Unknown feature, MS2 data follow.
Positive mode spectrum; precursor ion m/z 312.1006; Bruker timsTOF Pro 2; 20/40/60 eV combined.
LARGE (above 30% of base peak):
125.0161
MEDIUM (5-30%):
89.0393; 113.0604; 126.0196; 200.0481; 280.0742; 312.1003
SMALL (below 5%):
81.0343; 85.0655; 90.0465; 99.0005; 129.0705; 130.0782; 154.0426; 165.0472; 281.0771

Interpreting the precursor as [M+H]+ gives M = 312.1006 - 1.0073, i.e. 311.0933 Da.
My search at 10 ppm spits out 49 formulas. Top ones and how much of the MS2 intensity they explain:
C15H18ClNO4 +2.9 ppm, 99%
C14H18NO5P +3.4 ppm, 99%
C11H16F3N3O2S +5.8 ppm, 98%
Both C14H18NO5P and C15H18ClNO4 rationalize the MS/MS pattern to the same extent, and the correct formula is C15H18ClNO4 (+2.9 ppm, RDBE 7).
Interpretation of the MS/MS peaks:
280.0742 C14H15ClNO3+, loss of methanol (CH4O)
200.0481 C9H11ClNO2+, loss of C6H8O2
125.0161 C7H6Cl+, loss of C8H13NO4; chlorobenzyl
113.0604 C6H9O2+, loss of C9H10ClNO2
89.0393 C7H5+, loss of C8H14ClNO4
What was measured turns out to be COC1CC(C(=O)N(CC(=O)O)Cc2ccc(Cl)cc2)C1, i.e. C15H18ClNO4.
